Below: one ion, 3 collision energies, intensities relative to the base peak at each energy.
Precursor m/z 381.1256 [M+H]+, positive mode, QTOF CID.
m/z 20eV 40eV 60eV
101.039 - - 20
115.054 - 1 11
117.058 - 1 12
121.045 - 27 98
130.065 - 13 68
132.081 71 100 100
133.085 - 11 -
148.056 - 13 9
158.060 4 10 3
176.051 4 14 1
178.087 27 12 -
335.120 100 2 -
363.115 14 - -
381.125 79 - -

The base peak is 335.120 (C20H16FN2O2+) when the collision energy is low and 132.081 (C9H10N+) when it is high.
{"fragments": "363.115 C21H16FN2O3+, 335.120 C20H16FN2O2+, 178.087 C10H12NO2+, 176.051 C10H7FNO+, 148.056 C9H7FN+, 132.081 C9H10N+, 130.065 C9H8N+, 117.058 C8H7N+", "formula": "C21H17FN2O4", "smiles": "O=C(O)C1Cc2ccccc2CN1C(=O)Cc1coc(-c2ccc(F)cc2)n1"}
